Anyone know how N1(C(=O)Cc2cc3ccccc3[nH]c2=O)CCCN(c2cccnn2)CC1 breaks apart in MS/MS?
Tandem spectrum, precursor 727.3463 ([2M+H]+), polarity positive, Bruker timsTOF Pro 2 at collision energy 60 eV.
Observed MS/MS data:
ABUNDANT [above 30% of base peak] | 179.1296 [C9H15N4+]
LESS ABUNDANT [5-30%] | 136.0874 [C7H10N3+] 158.0604 [C10H8NO+] 186.0552 [C11H8NO2+] 364.1778 [C20H22N5O2+]
LOW ABUNDANCE [below 5%] | 201.1130 [C11H13N4+]
